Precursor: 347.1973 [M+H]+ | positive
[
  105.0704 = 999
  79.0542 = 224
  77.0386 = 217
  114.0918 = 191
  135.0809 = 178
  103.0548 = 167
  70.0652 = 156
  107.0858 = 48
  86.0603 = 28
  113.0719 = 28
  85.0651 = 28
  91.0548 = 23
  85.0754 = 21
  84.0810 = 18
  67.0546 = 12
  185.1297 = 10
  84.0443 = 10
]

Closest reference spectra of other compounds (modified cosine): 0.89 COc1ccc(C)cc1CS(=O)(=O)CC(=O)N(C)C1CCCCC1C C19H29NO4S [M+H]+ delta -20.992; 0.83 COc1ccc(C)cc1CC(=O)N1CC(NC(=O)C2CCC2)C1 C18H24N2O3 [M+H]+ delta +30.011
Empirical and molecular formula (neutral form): C19H26N2O4
The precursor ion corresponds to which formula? C19H27N2O4+
Key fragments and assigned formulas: 105.0704 C8H9+, 79.0542 C6H7+, 77.0386 C6H5+
How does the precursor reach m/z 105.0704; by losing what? C11H18N2O4
Informative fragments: 91.0548 = benzyl/tropylium; 77.0386 = phenyl; 70.0652 = pyrrolinium (proline/pyrrolidine immonium)
Candidate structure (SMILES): COc1ccc(C)cc1CC(=O)NC1CCN(C2CCOCC2)C1=O
Instrument: Bruker timsTOF Pro 2
Energy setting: 60 eV
Collision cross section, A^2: 186.5
